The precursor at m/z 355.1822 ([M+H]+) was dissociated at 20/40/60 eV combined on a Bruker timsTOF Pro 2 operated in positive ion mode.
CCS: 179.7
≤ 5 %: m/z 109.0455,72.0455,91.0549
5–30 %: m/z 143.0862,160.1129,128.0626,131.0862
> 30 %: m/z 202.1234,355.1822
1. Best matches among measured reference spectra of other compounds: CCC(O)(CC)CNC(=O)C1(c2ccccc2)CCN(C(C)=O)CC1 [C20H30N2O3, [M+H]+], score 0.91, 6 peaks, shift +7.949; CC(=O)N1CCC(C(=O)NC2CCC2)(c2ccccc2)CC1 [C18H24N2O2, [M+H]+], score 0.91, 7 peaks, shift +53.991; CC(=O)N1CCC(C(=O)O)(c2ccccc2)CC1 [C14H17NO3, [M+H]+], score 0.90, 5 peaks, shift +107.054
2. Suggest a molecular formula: C21H23FN2O2
3. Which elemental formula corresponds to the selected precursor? C21H24FN2O2+
4. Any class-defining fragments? 109.0455 = fluorobenzyl
5. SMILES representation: c1(F)ccccc1CNC(=O)C1(c2ccccc2)CCN(C(C)=O)CC1
